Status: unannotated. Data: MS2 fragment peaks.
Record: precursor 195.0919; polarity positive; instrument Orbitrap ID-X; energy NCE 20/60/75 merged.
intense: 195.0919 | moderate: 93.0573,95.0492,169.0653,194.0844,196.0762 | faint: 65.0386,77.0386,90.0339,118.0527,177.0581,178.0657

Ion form [M+H]+; neutral M computed as 195.0919 - 1.0073 = 194.0846.
5 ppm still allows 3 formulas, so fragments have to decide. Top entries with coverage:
C13H10N2 +1.2 ppm, 66%
C5H14N4O2S +4.5 ppm, 12%
C10H11FN2O -4.7 ppm, 64%
Equal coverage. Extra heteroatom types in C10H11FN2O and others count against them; C13H10N2 stands (+1.2 ppm, RDBE 10).
Peak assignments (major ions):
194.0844 C13H10N2+, loss of H
178.0657 C13H8N+, loss of ammonia (H3N)
177.0581 C13H7N+, loss of H4N
77.0386 C6H5+, loss of C7H6N2; phenyl
For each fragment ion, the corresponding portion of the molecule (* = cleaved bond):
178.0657 *c1c2ccccc2nc2ccccc12
177.0581 *c1c2ccccc2nc2ccccc12
Class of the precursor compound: Benzoquinolines
Answer: aminacrine; C13H10N2; c1(N)c2ccccc2nc2ccccc12
